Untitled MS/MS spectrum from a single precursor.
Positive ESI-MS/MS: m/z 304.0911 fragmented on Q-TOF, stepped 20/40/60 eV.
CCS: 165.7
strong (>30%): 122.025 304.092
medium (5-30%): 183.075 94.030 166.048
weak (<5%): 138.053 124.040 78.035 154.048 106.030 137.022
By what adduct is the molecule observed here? [M+H]+
Mass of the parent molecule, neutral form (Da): 303.0831
Going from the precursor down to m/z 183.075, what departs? C6H3NO2
Best-fit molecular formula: C12H12F3N3O3
Elucidated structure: NC(=O)C1CN(C(=O)c2ccc(O)nc2)CC1C(F)(F)F
